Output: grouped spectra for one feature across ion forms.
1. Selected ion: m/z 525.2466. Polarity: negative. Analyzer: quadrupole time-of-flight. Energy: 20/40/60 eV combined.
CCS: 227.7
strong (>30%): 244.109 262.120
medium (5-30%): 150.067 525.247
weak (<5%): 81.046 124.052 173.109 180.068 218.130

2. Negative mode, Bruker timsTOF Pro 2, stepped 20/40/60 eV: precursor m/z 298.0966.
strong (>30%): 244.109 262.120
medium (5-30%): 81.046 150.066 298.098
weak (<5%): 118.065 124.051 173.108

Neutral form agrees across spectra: 263.1269 from 525.2466 as [2M-H]-, 263.1272 from 298.0966 as [M+Cl]-.
Formula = C13H17N3O3
Fragments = from the [2M-H]- precursor, 262.120 C13H16N3O3-, 244.109 C13H14N3O2-, 150.067 C7H8N3O-
Smiles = Cc1c[nH]nc1C(=O)NC1CC2CC(C(=O)O)CC21
Name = rac-(1R,5R,6S)-6-(4-methyl-1H-pyrazole-3-amido)bicyclo[3.2.0]heptane-3-carboxylic acid
